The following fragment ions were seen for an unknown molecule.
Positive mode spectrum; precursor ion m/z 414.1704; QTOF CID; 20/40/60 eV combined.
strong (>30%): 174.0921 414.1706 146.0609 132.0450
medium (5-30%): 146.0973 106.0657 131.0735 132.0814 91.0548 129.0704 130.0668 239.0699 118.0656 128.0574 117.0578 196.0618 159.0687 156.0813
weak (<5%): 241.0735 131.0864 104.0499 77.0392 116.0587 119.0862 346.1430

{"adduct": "[M+H]+", "formula": "C21H24ClN5O2", "smiles": "O=C(NCc1cccc(NC(=O)C2CC2)c1)c1nc(N2CCCCC2)ncc1Cl"}
